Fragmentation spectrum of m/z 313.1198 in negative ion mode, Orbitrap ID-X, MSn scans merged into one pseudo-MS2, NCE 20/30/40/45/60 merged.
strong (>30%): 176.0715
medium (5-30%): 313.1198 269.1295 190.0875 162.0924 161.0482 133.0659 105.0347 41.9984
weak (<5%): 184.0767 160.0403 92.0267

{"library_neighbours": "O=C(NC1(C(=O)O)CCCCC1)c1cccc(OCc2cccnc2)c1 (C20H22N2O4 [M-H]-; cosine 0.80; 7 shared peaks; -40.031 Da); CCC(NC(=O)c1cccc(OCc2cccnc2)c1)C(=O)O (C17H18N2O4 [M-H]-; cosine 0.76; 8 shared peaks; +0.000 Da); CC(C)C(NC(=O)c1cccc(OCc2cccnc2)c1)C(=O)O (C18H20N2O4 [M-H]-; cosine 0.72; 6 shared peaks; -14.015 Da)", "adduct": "[M-H]-", "formula": "C17H18N2O4", "fragments": "190.0875 C11H12NO2-, 176.0715 C10H10NO2-, 162.0924 C10H12NO-, 105.0347 C7H5O-, 41.9984 CNO-", "smiles": "c1(COc2cccc(C(=O)NC(C)(C)C(=O)O)c2)cccnc1"}
